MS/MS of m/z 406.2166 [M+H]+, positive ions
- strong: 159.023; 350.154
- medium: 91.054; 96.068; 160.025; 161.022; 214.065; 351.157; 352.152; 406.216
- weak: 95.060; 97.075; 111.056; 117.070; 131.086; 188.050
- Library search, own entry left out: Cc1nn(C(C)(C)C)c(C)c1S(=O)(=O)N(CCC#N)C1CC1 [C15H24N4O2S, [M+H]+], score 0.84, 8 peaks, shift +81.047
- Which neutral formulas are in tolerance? C21H31N3O3S (+1.8 ppm), C19H36NO4PS (-2.3 ppm), C13H27F4N7O3 (-4.5 ppm), C15H34Cl2FN5O2 (+4.8 ppm); 77 CHNOPSFCl formulas within 10 ppm
- Formula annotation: C21H31N3O3S
- Do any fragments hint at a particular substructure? 91.054 = benzyl/tropylium
- IHD? 8
- What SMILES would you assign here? Cc1nn(C(C)(C)C)c(C)c1S(=O)(=O)N1CC(OCCCc2ccccc2)C1
- What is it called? 1-tert-butyl-3,5-dimethyl-4-{[3-(3-phenylpropoxy)azetidin-1-yl]sulfonyl}-1H-pyrazole
- MS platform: Bruker timsTOF Pro 2
- Collision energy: stepped 20/40/60 eV
- CCS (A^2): 195.2
